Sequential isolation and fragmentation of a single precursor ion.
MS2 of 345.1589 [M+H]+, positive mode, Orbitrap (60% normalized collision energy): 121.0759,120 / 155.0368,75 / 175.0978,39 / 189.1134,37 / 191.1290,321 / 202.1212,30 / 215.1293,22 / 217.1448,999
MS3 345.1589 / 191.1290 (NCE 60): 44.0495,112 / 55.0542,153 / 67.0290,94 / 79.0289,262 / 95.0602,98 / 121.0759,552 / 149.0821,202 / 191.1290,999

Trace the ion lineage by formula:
C17H22ClN6+, minus C7H7ClN2 gives C10H15N4+
- Deduce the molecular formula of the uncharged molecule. C17H21ClN6
- Predicted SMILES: c1(N2CCCC2)cc(N2CCN(c3ccncc3Cl)CC2)ncn1
- Best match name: 4-[4-(3-CHLOROPYRIDIN-4-YL)PIPERAZIN-1-YL]-6-(PYRROLIDIN-1-YL)PYRIMIDINE
